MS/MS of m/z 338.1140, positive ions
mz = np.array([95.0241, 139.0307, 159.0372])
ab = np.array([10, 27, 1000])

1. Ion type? [M+H]+
2. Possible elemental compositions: C16H17F2N3OS (+2.0 ppm), C9H20N7O3PS (-5.6 ppm), C11H12FN9O3 (+6.0 ppm); 69 CHNOPSFCl formulas within 10 ppm
3. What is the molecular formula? C16H17F2N3OS
4. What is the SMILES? CC1(C)CN(C(=O)c2ccn(CC(F)F)n2)c2ccccc2S1
5. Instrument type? Bruker timsTOF Pro 2
6. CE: 40 eV
7. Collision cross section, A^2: 173.1
